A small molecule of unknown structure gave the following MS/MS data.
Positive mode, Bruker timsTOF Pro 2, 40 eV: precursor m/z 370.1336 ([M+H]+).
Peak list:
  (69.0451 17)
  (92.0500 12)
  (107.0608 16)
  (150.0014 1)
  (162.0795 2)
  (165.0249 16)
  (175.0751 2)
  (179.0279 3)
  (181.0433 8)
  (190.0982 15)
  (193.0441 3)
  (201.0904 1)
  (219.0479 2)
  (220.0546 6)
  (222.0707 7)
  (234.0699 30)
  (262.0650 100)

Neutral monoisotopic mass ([M+H]+): 370.1336 - 1.0073 = 369.1263 Da
Neutral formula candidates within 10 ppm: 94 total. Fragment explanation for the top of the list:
C18H19N5O2S +1.0 ppm, 100%
C12H25Cl2N7S -1.6 ppm, 100%
C13H14F3N9O -2.8 ppm, 100%
C13H20ClN9S +3.3 ppm, 100%
While C18H19N5O2S and C12H25Cl2N7S explain an equal share of the peaks, the assignment goes to C18H19N5O2S (+1.0 ppm, RDBE 12).
Explaining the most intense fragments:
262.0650 C12H12N3O2S+, loss of C6H8N2
234.0699 C11H12N3OS+, loss of C7H8N2O
190.0982 C10H12N3O+, loss of C8H8N2OS
165.0249 C6H5N4S+, loss of C12H15NO2
107.0608 C6H7N2+, loss of C12H13N3O2S
Give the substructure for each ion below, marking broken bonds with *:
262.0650 *C(=O)CSc1nnc(C)n1-c1ccc(OC)cc1
234.0699 *CSc1nnc(C)n1-c1ccc(OC)cc1
190.0982 *c1nnc(C)n1-c1ccc(OC)cc1
107.0608 *NCc1cccnc1
Annotation: c1(CNC(=O)CSc2nnc(C)n2-c2ccc(OC)cc2)cccnc1, C18H19N5O2S
